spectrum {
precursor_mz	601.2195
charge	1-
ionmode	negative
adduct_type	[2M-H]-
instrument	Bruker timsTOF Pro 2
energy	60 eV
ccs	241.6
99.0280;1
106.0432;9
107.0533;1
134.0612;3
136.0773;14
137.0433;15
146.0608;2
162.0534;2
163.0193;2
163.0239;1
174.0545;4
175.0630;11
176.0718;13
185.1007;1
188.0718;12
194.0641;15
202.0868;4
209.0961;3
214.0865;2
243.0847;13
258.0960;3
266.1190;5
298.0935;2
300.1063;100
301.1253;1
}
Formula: C17H19NO2S
Precursor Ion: C34H37N2O4S2-
Fragments: 300.1063 C17H18NO2S-; 194.0641 C10H12NOS-; 176.0718 C10H10NO2-; 137.0433 C8H9S-; 136.0773 C8H10NO-
Smiles: Cc1ccc(C2CC2C(=O)N(C)Cc2cccc(O)c2)s1
